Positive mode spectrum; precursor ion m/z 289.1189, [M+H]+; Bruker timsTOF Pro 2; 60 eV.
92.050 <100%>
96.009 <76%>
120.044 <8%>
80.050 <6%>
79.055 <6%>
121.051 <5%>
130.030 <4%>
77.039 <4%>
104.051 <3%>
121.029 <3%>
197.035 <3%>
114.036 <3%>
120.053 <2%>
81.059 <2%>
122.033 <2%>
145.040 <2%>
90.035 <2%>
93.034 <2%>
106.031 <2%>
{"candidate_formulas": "C15H16N2O4 (+2.1 ppm), C11H23F2O2PS (-2.8 ppm), C9H18F2N2O6 (-5.8 ppm), C11H22ClFO5 (-8.2 ppm); 38 CHNOPSFCl formulas within 10 ppm", "formula": "C15H16N2O4", "groups": "carboxylic acid; amide; benzene ring", "name": "3-(2-tert-butyl-1,3-oxazole-4-amido)benzoic acid", "smiles": "CC(C)(C)c1nc(C(=O)Nc2cccc(C(=O)O)c2)co1"}
